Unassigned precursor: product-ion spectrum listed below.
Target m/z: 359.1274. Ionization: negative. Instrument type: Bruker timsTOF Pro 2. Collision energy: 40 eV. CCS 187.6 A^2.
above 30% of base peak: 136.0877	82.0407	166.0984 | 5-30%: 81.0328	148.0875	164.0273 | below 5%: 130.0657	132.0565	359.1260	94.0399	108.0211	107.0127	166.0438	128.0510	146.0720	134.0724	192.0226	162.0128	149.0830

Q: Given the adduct [M-H]-, what is the neutral mass? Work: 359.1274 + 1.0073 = 360.1347 Da.
94 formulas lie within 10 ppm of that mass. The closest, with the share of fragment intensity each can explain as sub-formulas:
C13H22Cl2N8 +0.6 ppm, 100%
C18H21ClN4O2 -1.7 ppm, 100%
C19H16N6O2 +3.3 ppm, 100%
Fragment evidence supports C18H21ClN4O2 and C13H22Cl2N8 equally; accepted formula C18H21ClN4O2 at -1.7 ppm with RDBE 10.
Breaking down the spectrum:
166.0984 C8H12N3O-, loss of C10H8ClNO
164.0273 C9H7ClN-, loss of C9H13N3O2
148.0875 C8H10N3-, loss of C10H10ClNO2
136.0877 C7H10N3-, loss of C11H10ClNO2
132.0565 C7H6N3-, loss of C11H14ClNO2
130.0657 C9H8N-, loss of C9H12ClN3O2
82.0407 C3H4N3-, loss of C15H16ClNO2
Portions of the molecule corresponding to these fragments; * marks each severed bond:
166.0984 *Nc1ccnn1CC1CCOC1
164.0273 *N1CCc2c(Cl)cccc2C1
130.0657 *c1cccc2c1CCN(*)C2
82.0407 *Nc1ccnn1*
Output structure C1CN(C(=O)Nc2ccnn2CC2CCOC2)Cc2cccc(Cl)c21, formula C18H21ClN4O2.
